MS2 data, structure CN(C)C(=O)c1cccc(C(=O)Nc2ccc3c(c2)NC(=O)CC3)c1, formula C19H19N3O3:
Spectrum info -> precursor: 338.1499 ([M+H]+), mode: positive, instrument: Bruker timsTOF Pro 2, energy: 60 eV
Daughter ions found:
Large	196.0761; 148.0760; 103.0184; 219.0559; 120.0814; 176.0710; 133.0290; 75.0237
